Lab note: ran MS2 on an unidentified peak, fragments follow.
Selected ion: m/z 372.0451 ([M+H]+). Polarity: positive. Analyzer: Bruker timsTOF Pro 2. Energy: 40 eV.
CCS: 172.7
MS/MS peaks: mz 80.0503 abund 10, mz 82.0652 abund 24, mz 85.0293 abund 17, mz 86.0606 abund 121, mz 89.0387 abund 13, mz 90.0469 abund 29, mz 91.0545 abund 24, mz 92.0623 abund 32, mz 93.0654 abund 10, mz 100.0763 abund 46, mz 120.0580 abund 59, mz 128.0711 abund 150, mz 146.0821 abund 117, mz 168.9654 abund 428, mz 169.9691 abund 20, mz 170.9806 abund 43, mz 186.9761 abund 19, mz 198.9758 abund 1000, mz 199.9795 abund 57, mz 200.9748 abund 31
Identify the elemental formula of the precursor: C15H19BrNO5+
What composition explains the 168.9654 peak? C7H6Br+
Molecular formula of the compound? C15H18BrNO5
Structure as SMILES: COc1ccc(Br)cc1CC(=O)N1CCOC(CC(=O)O)C1
Chemical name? 2-{4-[2-(5-bromo-2-methoxyphenyl)acetyl]morpholin-2-yl}acetic acid
